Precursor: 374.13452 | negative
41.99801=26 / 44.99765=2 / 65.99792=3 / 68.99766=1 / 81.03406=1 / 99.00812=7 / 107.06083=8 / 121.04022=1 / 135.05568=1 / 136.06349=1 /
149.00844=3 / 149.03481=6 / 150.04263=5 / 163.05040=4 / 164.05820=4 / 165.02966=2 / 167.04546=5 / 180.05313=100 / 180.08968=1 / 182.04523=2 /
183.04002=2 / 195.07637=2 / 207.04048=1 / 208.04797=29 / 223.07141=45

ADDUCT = [M-H]-
NEUTRAL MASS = 375.1430
FORMULA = C18H21N3O6
FRAGMENTS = 223.07141 C10H11N2O4-; 208.04797 C9H8N2O4-; 41.99801 CNO-
DIAGNOSTIC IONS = 41.99801 = cyanate
GROUPS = ester; methoxy; carbamate; benzene ring; pyrimidine
SMILES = COC(=O)c1nc(C(C)(C)NC(=O)OCc2ccccc2)n(C)c(=O)c1O
INSTRUMENT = Orbitrap ID-X
COLLISION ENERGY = 60% (normalized)
